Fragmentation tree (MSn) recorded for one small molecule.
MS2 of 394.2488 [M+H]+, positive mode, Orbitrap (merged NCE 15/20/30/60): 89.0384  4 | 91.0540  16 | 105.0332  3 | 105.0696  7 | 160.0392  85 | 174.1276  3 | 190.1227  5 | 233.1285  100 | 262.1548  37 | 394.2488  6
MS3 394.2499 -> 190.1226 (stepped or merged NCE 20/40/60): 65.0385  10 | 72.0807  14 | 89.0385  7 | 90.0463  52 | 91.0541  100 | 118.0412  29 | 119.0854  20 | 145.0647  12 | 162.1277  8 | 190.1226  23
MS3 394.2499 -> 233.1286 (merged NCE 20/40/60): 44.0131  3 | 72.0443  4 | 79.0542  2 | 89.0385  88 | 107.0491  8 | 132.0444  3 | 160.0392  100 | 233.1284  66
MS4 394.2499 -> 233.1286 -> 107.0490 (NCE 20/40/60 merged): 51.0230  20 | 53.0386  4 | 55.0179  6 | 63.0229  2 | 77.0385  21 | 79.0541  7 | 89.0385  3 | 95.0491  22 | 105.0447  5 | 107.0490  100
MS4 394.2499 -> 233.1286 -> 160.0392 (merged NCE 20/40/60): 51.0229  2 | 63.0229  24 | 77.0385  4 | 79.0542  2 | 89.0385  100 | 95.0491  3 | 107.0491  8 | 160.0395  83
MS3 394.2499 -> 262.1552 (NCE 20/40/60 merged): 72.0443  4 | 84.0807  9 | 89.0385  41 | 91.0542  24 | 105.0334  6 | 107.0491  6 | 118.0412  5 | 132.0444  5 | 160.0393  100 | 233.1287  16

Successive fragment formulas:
C24H32N3O2+ -(C12H16N2O)-> C12H16NO+
C24H32N3O2+ -(C11H15N)-> C13H17N2O2+ -(C6H10N2O)-> C7H7O+
C24H32N3O2+ -(C11H15N)-> C13H17N2O2+ -(C4H11N)-> C9H6NO2+
C24H32N3O2+ -(C10H12)-> C14H20N3O2+
Molecular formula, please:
C24H31N3O2
2D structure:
CCN(CC)C(=O)c1ccc(CNC(=O)N2CC(C)(C)C2c2ccccc2)cc1
